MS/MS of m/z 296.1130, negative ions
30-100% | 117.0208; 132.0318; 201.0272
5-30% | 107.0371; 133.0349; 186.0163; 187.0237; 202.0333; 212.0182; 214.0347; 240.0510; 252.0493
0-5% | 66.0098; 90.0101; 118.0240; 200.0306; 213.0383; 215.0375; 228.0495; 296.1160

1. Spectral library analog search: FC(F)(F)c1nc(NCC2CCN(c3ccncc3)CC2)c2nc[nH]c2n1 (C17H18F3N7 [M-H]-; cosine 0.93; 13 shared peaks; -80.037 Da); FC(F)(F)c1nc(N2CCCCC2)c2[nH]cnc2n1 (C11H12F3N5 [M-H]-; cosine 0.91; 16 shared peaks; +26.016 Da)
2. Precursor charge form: [M-H]-
3. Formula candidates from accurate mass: C13H14F3N5 (+0.5 ppm), C10H15F4N5O (-3.4 ppm), C15H23NOS2 (-6.2 ppm); 24 CHNOPSFCl formulas within 10 ppm
4. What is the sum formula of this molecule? C13H14F3N5
5. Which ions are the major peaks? 240.0510 C9H5F3N5-; 214.0347 C7H3F3N5-; 187.0237 C6H2F3N4-; 132.0318 C5H2N5-; 117.0208 C5HN4-
6. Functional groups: pyrrolidine; imidazole; pyrimidine; trifluoromethyl
7. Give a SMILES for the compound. FC(F)(F)c1nc(N2CCC3CCCC32)c2nc[nH]c2n1
8. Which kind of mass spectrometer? Bruker timsTOF Pro 2
9. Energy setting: 60 eV
10. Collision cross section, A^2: 162.9
